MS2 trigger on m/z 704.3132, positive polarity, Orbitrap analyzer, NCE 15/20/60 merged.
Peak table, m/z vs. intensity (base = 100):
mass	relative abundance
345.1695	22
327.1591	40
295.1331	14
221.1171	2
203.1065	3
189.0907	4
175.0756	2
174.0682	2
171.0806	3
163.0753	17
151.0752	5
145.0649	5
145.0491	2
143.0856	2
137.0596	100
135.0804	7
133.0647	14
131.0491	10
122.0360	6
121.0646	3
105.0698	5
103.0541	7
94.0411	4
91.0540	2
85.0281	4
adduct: [M+NH4]+
formula: C32H46O16
fragments: 345.1695 C20H25O5+; 327.1591 C20H23O4+; 137.0596 C8H9O2+
smiles: COc1cc(CC(COC2OC(CO)C(O)C(O)C2O)C(COC2OC(CO)C(O)C(O)C2O)Cc2ccc(O)c(OC)c2)ccc1O
name: Secoisolariciresinol diglucoside
main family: Linaceae
